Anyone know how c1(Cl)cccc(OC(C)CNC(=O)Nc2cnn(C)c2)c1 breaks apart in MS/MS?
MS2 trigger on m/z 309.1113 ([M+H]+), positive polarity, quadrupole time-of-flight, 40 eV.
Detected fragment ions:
(69.0448, 0.03) "C3H5N2+"
(71.0605, 0.02) "C3H7N2+"
(81.0448, 0.09) "C4H5N2+"
(82.0523, 0.04) "C4H6N2+"
(96.0559, 0.08) "C4H6N3+"
(97.0401, 0.04) "C4H5N2O+"
(97.0637, 0.03)
(98.0716, 0.03) "C4H8N3+"
(107.0239, 0.02) "C5H3N2O+"
(124.0511, 1.00) "C5H6N3O+"
